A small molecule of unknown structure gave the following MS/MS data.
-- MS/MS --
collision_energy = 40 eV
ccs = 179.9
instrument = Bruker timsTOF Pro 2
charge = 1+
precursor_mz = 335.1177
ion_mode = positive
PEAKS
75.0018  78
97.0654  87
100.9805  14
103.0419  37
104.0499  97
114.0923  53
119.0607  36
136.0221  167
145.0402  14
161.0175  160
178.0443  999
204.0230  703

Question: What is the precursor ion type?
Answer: [M+H]+
Question: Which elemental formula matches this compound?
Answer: C15H18N4O3S
Question: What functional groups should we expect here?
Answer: alcohol, urea, benzene ring
Question: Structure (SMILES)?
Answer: O=C(NCC1(O)CCOCC1)Nc1nnc(-c2ccccc2)s1
